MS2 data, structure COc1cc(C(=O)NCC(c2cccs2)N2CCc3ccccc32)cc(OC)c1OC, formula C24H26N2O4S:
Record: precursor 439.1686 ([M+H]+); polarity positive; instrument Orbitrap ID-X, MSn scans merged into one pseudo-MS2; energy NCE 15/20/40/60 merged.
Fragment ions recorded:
strong (>30%): 195.0651 [C10H11O4+] 320.0950 [C16H18NO4S+]
medium (5-30%): 53.0385 77.0385 [C6H5+] 79.0542 [C6H7+] 81.0334 95.0491 96.0569 122.0362 [C7H6O2+] 124.0518 [C7H8O2+] 139.0753 [C8H11O2+] 152.0467 [C8H8O3+] 167.0703 [C9H11O3+]
weak (<5%): 66.0463 107.0127 109.0283 109.0647 [C7H9O+] 121.0283 [C7H5O2+] 137.0233 151.0389 [C8H7O3+]
